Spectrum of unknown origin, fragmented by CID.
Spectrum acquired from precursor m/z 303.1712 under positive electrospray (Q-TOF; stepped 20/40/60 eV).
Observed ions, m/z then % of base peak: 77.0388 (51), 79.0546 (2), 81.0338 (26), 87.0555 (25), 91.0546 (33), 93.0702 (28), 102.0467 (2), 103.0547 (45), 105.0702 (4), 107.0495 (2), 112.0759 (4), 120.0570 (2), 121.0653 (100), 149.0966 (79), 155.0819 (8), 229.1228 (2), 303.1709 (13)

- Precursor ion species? [M+H]+
- Which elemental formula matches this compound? C17H22N2O3
- Annotated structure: CCOc1cccc(C(C)NC(=O)N(C)Cc2ccco2)c1
